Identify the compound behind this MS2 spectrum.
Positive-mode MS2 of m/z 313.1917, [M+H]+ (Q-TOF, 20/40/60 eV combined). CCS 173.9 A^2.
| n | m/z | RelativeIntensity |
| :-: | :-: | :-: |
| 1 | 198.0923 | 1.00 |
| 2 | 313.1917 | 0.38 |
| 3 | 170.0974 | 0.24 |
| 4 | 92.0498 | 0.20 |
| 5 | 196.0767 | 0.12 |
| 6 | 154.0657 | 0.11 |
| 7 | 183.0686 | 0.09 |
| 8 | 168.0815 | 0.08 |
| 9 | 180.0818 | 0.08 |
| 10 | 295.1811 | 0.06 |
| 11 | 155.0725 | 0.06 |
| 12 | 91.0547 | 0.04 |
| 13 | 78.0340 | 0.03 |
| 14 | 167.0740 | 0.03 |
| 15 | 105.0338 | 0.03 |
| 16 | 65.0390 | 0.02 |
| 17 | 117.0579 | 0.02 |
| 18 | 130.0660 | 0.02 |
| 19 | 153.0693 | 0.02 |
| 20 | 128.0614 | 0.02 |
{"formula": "C19H24N2O2", "smiles": "OC1CCCCC1NCc1cccc(OCc2ccccn2)c1"}
